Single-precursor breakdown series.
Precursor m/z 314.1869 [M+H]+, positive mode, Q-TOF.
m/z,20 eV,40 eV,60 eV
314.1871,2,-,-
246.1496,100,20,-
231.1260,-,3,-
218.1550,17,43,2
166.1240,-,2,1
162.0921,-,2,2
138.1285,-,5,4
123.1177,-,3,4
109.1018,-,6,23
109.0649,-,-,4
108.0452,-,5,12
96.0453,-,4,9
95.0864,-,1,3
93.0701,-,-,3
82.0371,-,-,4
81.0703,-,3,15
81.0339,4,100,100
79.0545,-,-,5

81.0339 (C5H5O+) becomes the base peak at high energy, while 246.1496 (C15H20NO2+) holds that role at low energy.
Question: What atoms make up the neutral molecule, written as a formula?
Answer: C18H23N3O2
Question: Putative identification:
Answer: rac-1-({5-[(3aR,6aR)-3,3-dimethyl-octahydrocyclopenta[b]pyrrole-1-carbonyl]furan-2-yl}methyl)-1H-pyrazole
Question: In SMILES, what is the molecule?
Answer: CC1(C)CN(C(=O)c2ccc(Cn3cccn3)o2)C2CCCC21
